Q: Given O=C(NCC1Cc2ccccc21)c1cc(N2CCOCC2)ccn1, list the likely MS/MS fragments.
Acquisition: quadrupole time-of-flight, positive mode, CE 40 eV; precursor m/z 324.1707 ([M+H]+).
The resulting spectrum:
abundant	115.0545,117.0702,163.0873
less abundant	91.0544
low abundance	92.0511,119.0605,133.0767,135.0917,181.0963,220.1084,306.1593
